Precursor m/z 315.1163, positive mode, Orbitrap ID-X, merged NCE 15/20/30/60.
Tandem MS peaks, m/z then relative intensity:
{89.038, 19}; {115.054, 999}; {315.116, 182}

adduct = [M+H]+
candidate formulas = C17H18N2O2S (+0.4 ppm), C11H24Cl2N4S (-2.7 ppm), C12H19ClN6S (+3.1 ppm); 26 CHNOPSFCl formulas within 5 ppm
formula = C17H18N2O2S
rdbe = 10
smiles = NS(=O)(=O)c1ccc(CCNCC#Cc2ccccc2)cc1
